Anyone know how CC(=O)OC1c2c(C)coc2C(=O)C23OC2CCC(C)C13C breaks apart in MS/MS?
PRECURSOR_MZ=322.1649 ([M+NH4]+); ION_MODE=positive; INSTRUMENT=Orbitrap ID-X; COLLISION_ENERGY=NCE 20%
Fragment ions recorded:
85.064 42, 135.080 8, 159.081 9, 175.076 12, 199.112 58, 201.127 9, 203.107 6, 217.123 32, 227.107 41, 245.117 100, 263.128 27, 305.139 19
